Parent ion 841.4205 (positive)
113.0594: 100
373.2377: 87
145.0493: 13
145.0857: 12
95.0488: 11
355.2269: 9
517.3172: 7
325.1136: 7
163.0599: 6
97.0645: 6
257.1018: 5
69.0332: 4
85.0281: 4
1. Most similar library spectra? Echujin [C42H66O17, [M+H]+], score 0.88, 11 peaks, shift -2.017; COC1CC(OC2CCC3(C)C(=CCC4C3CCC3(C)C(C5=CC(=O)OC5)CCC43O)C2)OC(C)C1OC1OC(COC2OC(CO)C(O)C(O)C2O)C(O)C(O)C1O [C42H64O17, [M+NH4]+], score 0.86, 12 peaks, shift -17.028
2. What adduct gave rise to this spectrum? [M+H]+
3. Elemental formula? C42H64O17
4. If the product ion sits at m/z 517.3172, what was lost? C12H20O10
5. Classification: Carbohydrates and carbohydrate conjugates
6. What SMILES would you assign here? COC1CC(OC2CCC3(C)C(CCC45CCC(C6=CC(=O)OC6)C(C)(CCC43)C5=O)C2)OC(C)C1OC1OC(COC2OC(CO)C(O)C(O)C2O)C(O)C(O)C1O
7. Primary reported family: Apocynaceae
8. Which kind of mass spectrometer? Orbitrap ID-X
9. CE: 20% (normalized)
